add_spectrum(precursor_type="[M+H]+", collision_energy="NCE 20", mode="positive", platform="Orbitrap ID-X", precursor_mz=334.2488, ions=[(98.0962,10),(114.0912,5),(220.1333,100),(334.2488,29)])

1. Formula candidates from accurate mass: C19H31N3O2 (-0.3 ppm), C14H32ClN7 (+2.3 ppm), C12H31N9S (-2.4 ppm), C12H28FN9O (+4.3 ppm); 5 CHNOPSFCl formulas within 5 ppm
2. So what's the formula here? C19H31N3O2
3. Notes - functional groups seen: amide; secondary amine; benzene ring; piperidine
4. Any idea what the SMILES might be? CC(C)(C)NC(=O)COc1ccc(CNCC2CCNCC2)cc1
